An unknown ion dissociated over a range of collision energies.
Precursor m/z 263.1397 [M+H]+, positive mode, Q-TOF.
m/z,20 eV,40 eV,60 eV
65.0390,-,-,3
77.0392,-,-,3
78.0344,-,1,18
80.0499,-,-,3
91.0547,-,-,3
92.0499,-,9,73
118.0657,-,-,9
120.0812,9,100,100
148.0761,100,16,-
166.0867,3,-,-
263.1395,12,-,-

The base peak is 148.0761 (C9H10NO+) when the collision energy is low and 120.0812 (C8H10N+) when it is high.
For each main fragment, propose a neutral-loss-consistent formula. 148.0761 C9H10NO+; 120.0812 C8H10N+; 92.0499 C6H6N+; 78.0344 C5H4N+. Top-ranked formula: C14H18N2O3. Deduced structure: O=C(O)C1CCCN1C(=O)CCCc1ccccn1. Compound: (2R)-1-[4-(pyridin-2-yl)butanoyl]pyrrolidine-2-carboxylic acid.
